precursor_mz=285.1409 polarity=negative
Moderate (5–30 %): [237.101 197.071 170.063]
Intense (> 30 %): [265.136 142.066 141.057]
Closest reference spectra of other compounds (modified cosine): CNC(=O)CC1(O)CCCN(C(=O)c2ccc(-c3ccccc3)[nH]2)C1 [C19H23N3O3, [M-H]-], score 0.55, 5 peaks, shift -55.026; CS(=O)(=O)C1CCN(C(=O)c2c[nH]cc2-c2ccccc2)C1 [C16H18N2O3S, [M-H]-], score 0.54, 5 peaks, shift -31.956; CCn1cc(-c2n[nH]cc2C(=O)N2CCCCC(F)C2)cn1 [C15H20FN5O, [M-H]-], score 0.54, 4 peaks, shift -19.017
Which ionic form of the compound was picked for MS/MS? [M-H]-
Exact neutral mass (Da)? 286.1481
Formula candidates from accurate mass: C17H19FN2O (+0.1 ppm), C20H18N2 (+4.1 ppm), C12H22N4O2S (+6.4 ppm), C7H23ClN8S (+9.4 ppm), C12H25F2O3P (-9.6 ppm); 21 CHNOPSFCl formulas within 10 ppm
What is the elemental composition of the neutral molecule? C17H19FN2O
Peak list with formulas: 265.136 C17H17N2O-; 142.066 C10H8N-; 141.057 C10H7N-
Mass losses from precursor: FH (hydrogen fluoride) to 265.136
2D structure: O=C(c1ccc(-c2ccccc2)[nH]1)N1CCCC(CF)C1
Instrument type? Bruker timsTOF Pro 2
Collision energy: 40 eV
Collision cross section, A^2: 169.6
